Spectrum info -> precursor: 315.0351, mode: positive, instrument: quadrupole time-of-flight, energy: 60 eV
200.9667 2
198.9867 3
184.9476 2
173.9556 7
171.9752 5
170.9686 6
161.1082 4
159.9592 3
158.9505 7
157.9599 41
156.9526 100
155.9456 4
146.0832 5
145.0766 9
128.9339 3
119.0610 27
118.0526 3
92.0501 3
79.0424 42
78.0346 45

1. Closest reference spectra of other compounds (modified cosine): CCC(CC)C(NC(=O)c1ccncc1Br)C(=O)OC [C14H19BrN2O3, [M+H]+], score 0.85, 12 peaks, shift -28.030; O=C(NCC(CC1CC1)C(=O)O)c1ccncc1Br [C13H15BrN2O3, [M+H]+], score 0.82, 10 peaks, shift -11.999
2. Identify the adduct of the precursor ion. [M+H]+
3. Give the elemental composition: C12H15BrN2O3
4. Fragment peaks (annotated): 156.9526 C5H4BrN+, 79.0424 C5H5N+, 78.0346 C5H4N+
5. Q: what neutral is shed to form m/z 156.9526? C7H12NO3
6. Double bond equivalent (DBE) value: 6
7. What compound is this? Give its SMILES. CC(C)CC(NC(=O)c1ccncc1Br)C(=O)O
